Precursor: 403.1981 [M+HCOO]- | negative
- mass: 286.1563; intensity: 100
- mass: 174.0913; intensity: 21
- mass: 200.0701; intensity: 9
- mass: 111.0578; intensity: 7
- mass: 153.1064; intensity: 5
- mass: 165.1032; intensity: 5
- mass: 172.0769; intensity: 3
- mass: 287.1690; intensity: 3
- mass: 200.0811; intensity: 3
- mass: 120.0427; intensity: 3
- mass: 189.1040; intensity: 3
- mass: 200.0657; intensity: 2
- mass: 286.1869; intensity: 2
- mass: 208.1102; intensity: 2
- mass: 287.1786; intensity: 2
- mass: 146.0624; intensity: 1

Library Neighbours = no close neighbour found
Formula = C19H26N4O3
Precursor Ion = C20H27N4O5-
Rdbe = 9
Groups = amide, urea, benzene ring, pyrrolidine
Smiles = CCNC(=O)N1CCC(NC(=O)C2CCCN2C(=O)c2ccccc2)C1
Instrument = Bruker timsTOF Pro 2
Collision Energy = 40 eV
Ccs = 259.4
